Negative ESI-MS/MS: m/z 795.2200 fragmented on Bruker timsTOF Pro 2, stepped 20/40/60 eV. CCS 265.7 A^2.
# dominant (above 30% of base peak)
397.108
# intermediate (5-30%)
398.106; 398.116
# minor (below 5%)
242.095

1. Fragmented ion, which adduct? [2M-H]-
2. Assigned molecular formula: C20H19ClN4O3
3. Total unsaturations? 13
4. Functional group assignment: amide, phenol, tertiary amine, benzene ring, piperazine, aryl chloride
5. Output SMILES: O=C(c1cccc(O)c1)N1CCN(Cc2nnc(-c3ccccc3Cl)o2)CC1
